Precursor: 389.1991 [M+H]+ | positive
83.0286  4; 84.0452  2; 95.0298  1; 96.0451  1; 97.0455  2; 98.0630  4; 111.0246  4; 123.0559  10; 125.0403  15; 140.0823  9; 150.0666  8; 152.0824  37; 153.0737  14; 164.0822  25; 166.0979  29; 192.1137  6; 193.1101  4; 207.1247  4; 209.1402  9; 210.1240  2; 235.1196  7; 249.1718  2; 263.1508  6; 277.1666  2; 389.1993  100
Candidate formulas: C17H34F2O3S2 (+0.2 ppm), C11H27F2N8O3P (+1.7 ppm), C20H25FN4O3 (+1.9 ppm); 86 CHNOPSFCl formulas within 10 ppm
Molecular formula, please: C20H25FN4O3
Precursor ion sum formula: C20H26FN4O3+
2D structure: C1CN(c2nc(C)cc(OC)n2)CCN1C(=O)C(CC)Oc1ccccc1F
Instrument: Bruker timsTOF Pro 2
CE: stepped 20/40/60 eV
Collision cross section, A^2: 184.8
